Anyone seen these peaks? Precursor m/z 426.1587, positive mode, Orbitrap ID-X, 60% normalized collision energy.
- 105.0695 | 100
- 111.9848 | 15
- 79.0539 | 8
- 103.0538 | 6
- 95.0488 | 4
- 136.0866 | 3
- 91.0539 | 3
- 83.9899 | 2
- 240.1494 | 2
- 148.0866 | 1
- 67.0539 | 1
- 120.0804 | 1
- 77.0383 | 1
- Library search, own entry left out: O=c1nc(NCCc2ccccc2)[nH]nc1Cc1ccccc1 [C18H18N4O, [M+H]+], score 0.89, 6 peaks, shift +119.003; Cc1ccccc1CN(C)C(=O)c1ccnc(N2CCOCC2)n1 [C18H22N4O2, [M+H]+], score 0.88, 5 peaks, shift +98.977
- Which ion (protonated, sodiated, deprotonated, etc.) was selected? [M+H]+
- Molecule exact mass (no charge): 425.1522
- Elemental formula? C21H23N5O3S
- Determine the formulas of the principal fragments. 136.0866 C7H10N3+, 111.9848 C4H2NOS+, 105.0695 C8H9+, 103.0538 C8H7+, 95.0488 C6H7O+, 91.0539 C7H7+, 79.0539 C6H7+
- Which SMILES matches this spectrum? O=C(c1cncs1)N1CCC(Cc2cn(CCc3ccccc3)nn2)(C(=O)O)CC1
- What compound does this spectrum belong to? 4-{[1-(2-phenylethyl)-1H-1,2,3-triazol-4-yl]methyl}-1-(1,3-thiazole-5-carbonyl)piperidine-4-carboxylic acid
